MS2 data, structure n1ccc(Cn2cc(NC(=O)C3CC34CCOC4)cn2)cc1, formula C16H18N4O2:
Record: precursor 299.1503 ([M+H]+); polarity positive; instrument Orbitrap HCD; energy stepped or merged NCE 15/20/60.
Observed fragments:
strong (>30%): 299.1506 [C16H19N4O2+]
medium (5-30%): 80.0492 [C5H6N+] 92.0493 [C6H6N+] 93.0571 [C6H7N+] 96.0554 [C4H6N3+] 175.0980 [C9H11N4+] 269.1399 [C15H17N4O+] 281.1400 [C16H17N4O+]
